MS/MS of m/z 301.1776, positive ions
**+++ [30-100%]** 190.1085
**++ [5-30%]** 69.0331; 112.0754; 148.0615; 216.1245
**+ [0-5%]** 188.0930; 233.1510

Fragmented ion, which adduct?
[M+H]+
What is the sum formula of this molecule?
C15H20N6O
Elemental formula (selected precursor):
C15H21N6O+
Structure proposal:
O=C(NCCn1ncc2c(N3CCCC3)ncnc21)C1CC1
Instrument:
Orbitrap ID-X
Energy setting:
60% (normalized)
